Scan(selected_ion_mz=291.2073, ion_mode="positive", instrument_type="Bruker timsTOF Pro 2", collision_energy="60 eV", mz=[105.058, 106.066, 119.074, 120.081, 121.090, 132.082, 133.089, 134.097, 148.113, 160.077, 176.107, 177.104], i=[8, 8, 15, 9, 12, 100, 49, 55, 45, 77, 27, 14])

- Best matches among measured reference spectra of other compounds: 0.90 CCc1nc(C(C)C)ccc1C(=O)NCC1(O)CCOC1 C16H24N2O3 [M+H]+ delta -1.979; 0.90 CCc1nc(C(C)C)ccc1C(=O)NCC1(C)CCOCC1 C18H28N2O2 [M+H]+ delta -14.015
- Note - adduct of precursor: [M+H]+
- Candidate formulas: C14H27FN2O3 (-1.9 ppm), C17H26N2O2 (+2.1 ppm), C15H31O3P (-3.6 ppm); 8 CHNOPSFCl formulas within 10 ppm
- Which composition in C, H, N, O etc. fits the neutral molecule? C17H26N2O2
- Elemental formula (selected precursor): C17H27N2O2+
- Assign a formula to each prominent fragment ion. 177.104 C10H13N2O+, 176.107 C11H14NO+, 160.077 C10H10NO+, 148.113 C10H14N+, 134.097 C9H12N+, 133.089 C9H11N+, 132.082 C9H10N+, 119.074 C8H9N+
- Suggested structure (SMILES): CCc1nc(C(C)C)ccc1C(=O)NCCC1(CO)CC1
